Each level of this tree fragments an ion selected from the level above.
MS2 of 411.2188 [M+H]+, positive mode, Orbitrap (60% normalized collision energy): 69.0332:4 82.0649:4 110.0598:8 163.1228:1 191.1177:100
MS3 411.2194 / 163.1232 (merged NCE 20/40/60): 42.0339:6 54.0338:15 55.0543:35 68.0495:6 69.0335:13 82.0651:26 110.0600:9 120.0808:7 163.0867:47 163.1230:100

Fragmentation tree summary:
C23H28FN4O2+, minus C13H13FN2O2 gives C10H15N2+
FORMULA: C23H27FN4O2
CLASS: Pyridopyrimidines
SMILES: Cc1nc2n(c(=O)c1CCN1CCC(c3noc4cc(F)ccc34)CC1)CCCC2
NAME: risperidone
